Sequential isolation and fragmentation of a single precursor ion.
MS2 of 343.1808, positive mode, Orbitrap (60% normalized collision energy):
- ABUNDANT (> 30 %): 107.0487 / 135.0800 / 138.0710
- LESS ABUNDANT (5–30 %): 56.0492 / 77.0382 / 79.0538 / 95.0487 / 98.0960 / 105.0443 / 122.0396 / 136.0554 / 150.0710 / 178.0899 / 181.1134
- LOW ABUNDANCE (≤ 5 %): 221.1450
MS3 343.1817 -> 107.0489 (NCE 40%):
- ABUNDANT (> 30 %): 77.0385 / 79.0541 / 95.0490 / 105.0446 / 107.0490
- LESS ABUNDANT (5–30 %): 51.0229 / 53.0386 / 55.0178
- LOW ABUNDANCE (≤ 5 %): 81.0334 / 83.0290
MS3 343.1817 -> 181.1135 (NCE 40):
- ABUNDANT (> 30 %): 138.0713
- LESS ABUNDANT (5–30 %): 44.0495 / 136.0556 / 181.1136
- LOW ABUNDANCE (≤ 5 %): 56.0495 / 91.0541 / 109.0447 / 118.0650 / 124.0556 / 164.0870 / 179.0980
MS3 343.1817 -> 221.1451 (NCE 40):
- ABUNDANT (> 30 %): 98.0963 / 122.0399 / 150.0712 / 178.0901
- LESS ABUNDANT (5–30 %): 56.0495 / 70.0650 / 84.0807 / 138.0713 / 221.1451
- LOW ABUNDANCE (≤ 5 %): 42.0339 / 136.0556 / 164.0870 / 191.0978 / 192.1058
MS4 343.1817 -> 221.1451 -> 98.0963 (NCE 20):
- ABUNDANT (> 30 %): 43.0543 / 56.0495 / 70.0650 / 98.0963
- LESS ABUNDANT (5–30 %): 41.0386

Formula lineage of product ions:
C20H24FN2O2+ -(C13H17FN2O)-> C7H7O+
C20H24FN2O2+ -(C10H10O2)-> C10H14FN2+
C20H24FN2O2+ -(C7H6O2)-> C13H18FN2+ -(C7H6FN)-> C6H12N+
Which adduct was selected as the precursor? [M+H]+
Predicted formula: C20H23FN2O2
2D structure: CCC(Oc1ccccc1)C(=O)N1CCN(c2ccc(F)cc2)CC1
